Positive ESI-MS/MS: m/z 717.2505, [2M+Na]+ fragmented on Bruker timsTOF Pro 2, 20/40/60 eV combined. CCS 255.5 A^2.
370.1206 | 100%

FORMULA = C17H21N3O3S
